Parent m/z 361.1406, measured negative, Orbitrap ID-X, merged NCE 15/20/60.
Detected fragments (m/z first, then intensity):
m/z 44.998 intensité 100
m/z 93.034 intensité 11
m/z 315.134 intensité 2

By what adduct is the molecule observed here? [M+HCOO]-. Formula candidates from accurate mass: C17H20N2O4 (+0.3 ppm), C12H23F3N2O2S (-2.6 ppm), C18H16N6 (-3.9 ppm), C20H19F3 (-4.7 ppm), C15H25O5P (-4.9 ppm); 23 CHNOPSFCl formulas within 5 ppm. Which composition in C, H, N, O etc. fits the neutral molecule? C17H20N2O4. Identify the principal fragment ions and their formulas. 93.034 C6H5O-. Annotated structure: COc1ccc(NC(=O)NCCOc2ccccc2)c(OC)c1.
